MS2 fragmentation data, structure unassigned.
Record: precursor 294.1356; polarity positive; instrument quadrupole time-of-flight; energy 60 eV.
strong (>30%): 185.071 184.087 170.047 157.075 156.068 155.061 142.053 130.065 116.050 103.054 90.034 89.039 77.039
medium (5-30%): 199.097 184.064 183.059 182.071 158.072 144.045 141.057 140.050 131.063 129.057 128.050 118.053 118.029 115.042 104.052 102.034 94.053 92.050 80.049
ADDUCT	[M+H]+
FORMULA	C16H15N5O
SMILES	Cc1cc(Nc2ccc(Oc3ccc(C)nn3)cc2)ncn1
